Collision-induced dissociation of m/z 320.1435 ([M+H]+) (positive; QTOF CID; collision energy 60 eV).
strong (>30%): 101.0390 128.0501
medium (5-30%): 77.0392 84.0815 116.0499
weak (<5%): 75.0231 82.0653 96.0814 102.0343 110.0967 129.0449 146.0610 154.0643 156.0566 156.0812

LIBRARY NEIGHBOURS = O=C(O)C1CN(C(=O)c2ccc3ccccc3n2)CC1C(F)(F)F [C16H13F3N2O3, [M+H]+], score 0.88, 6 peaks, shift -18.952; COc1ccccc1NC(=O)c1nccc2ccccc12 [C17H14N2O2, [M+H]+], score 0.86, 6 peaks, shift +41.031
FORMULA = C16H21N3O2S
DIAGNOSTIC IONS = 84.0815 = tetrahydropyridinium (piperidine type), 77.0392 = phenyl
SMILES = CC(N)C1CCCCN1S(=O)(=O)c1cccc2cnccc12
